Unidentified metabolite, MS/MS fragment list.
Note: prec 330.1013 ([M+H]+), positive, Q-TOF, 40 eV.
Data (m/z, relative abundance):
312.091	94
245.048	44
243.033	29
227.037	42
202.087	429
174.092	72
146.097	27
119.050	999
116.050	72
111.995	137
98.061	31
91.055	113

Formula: C17H16ClN3O2
Groups: amide; lactam; benzene ring; pyridine; aryl chloride
Smiles: O=C(Nc1ccc(Cl)cn1)c1cccc(CN2CCCC2=O)c1
